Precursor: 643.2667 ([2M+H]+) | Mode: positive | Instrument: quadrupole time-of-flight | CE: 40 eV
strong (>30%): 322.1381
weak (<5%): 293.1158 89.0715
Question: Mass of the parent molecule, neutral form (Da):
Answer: 321.1289
Question: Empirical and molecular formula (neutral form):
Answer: C16H17F2N3O2
Question: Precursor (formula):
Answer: C32H35F4N6O4+
Question: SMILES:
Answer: COCc1nc(O)cc(N2CCCC2c2ccc(F)cc2F)n1
